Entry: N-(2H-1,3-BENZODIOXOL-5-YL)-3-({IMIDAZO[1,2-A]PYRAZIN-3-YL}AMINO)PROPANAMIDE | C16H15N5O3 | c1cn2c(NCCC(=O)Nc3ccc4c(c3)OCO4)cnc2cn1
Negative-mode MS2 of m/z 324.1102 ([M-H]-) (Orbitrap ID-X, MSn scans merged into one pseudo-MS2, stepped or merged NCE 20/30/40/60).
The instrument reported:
    41.003   65 "C2HO-"
    65.998   32 "C3NO-"
    93.034   17 "C6H5O-"
    95.014   48
    107.038   27 "C6H5NO-"
    108.045   34 "C6H6NO-"
    134.025   36 "C7H4NO2-"
    136.040   87 "C7H6NO2-"
    149.048   19 "C8H7NO2-"
    150.056   27 "C8H8NO2-"
    178.050   100 "C9H8NO3-"
    324.109   58 "C16H14N5O3-"
